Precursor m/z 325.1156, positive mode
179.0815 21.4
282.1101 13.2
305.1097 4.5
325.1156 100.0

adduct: [M+H]+
formula: C16H15F3N2O2
fragments: 305.1097 C16H15F2N2O2+, 282.1101 C15H15F3NO+, 179.0815 C9H11N2O2+
smiles: CN1C(=O)NC(c2cccc(C(F)(F)F)c2)C2=C1CCCC2=O
instrument: Orbitrap ID-X
collision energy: NCE 20
